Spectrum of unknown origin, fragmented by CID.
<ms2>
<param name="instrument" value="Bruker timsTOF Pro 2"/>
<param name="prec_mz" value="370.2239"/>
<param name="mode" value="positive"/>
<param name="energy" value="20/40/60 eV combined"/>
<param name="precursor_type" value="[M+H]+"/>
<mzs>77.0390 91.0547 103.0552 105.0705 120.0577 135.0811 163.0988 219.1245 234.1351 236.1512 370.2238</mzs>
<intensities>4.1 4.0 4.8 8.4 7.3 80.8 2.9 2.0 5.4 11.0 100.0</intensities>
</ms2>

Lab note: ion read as [M+H]+, so M = 370.2239 - 1.0073 = 369.2166 Da.
Formula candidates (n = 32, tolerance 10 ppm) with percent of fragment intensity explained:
C20H27N5O2 +0.4 ppm, 100%
C15H28ClN9 +2.7 ppm, 100%
C19H31NO6 +4.0 ppm, 100%
Same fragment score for C20H27N5O2 and C15H28ClN9; reported formula C20H27N5O2 (error +0.4 ppm, RDBE 10).
Diagnostic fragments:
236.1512 C11H18N5O+, loss of C9H10O
234.1351 C11H16N5O+, loss of C9H12O
135.0811 C9H11O+, loss of C11H17N5O
120.0577 C6H6N3+, loss of C14H22N2O2
105.0705 C8H9+, loss of C12H19N5O2
Which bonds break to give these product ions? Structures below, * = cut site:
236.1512 *NC1CCN(c2nc(C(N)=O)nc(C)c2C)C1
234.1351 *NC1CCN(c2nc(C(N)=O)nc(C)c2C)C1
135.0811 *Cc1ccc(C)c(OC)c1
105.0705 *Cc1ccc(C)c(*)c1
Best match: COc1cc(CNC2CCN(c3nc(C(N)=O)nc(C)c3C)C2)ccc1C [C20H27N5O2]
Chiral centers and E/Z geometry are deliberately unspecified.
